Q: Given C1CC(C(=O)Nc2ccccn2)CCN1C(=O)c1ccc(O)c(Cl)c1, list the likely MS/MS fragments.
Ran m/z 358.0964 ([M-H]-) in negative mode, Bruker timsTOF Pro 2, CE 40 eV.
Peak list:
93.046|53 [C5H5N2-] 126.996|5 [C6H4ClO-] 128.071|4 204.114|100 [C11H14N3O-] 264.044|9 [C13H11ClNO3-]
Ion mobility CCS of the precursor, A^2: 195.9
